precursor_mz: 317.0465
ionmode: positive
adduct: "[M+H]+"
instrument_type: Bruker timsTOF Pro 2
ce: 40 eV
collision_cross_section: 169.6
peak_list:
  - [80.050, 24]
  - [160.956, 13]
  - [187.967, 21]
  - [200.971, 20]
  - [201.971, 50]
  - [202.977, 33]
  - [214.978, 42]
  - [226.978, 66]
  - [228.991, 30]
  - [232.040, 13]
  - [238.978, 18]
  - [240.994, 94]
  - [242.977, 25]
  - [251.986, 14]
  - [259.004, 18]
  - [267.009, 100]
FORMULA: C13H14Cl2N2O3
SMILES: COC1CC(CO)N(c2nc3cc(Cl)cc(Cl)c3o2)C1
NAME: [(2S,4S)-1-(5,7-dichloro-1,3-benzoxazol-2-yl)-4-methoxypyrrolidin-2-yl]methanol
